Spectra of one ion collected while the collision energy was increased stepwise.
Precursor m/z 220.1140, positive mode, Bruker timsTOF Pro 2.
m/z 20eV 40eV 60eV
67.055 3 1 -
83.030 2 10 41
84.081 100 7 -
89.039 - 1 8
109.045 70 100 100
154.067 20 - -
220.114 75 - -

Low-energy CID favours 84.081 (C5H10N+), whereas high-energy CID favours 109.045 (C7H6F+).
Adduct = [M+H-CH3OH]+
Fragments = 154.067 C8H9FNO+, 109.045 C7H6F+, 84.081 C5H10N+
Formula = C14H18FNO2
Smiles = COCC1CCC1NC(=O)Cc1cccc(F)c1
